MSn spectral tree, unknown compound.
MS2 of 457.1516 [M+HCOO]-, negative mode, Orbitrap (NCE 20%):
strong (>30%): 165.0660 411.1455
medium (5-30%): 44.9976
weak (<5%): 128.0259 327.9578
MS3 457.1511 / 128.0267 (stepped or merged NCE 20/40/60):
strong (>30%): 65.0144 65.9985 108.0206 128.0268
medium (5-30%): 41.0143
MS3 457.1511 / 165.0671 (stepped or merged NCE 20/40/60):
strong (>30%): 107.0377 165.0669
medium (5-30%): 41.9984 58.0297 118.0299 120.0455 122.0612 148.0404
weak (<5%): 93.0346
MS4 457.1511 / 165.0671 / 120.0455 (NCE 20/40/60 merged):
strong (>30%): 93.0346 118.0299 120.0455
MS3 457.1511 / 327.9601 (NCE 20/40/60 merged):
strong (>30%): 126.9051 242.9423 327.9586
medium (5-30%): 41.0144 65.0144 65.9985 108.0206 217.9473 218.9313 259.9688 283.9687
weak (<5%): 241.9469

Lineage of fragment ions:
C25H21N4O5-, minus C17H12N2O3 gives C8H9N2O2-, minus CH3NO gives C7H6NO-
Q: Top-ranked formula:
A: C24H20N4O3
Q: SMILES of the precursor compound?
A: c1ccc2c(n1)Oc1ccccc1N(CC(=O)NCCc1c[nH]c3ccccc13)C2=O
Q: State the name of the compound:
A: N-[2-(1H-indol-3-yl)ethyl]-2-(5-oxopyrido[2,3-b][1,5]benzoxazepin-6(5H)-yl)acetamide
